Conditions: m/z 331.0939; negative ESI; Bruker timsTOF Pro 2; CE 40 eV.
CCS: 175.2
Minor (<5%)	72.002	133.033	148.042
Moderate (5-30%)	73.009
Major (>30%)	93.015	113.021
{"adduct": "[M-H]-", "neutral_mass": "332.1006", "formula": "C14H18F2N2O3S", "smiles": "CC1(CS(=O)(=O)NCCNC(=O)c2c(F)cccc2F)CC1"}
